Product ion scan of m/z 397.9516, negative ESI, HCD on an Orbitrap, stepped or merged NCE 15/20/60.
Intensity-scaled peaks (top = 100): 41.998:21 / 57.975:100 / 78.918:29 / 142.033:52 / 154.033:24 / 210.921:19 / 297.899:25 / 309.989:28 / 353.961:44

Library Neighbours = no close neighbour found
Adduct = [M-H]-
Formula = C15H14BrNO3S2
Fragments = 353.961 C14H13BrNOS2-; 309.989 C13H13BrNOS-; 142.033 C6H8NOS-; 78.918 Br-; 57.975 CNS-
Rdbe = 9
Smiles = CC(C)C(C(=O)O)N1C(=O)C(=Cc2ccc(Br)cc2)SC1=S
Name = BH3I-1
